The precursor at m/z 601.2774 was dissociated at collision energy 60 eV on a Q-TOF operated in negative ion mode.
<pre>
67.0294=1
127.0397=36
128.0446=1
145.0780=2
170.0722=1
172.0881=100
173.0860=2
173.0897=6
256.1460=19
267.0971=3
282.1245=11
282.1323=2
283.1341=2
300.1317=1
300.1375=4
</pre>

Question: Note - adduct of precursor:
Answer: [2M-H]-
Question: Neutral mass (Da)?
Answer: 301.1426
Question: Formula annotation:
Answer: C16H19N3O3
Question: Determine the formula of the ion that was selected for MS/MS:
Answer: C32H37N6O6-
Question: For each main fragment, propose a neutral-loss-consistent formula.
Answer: 282.1245 C16H16N3O2-; 256.1460 C15H18N3O-; 172.0881 C10H10N3-; 127.0397 C6H7O3-
Question: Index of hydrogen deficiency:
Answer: 9
Question: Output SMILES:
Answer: CC(C)(CC(=O)Nc1cccc(Cn2cccn2)c1)C(=O)O
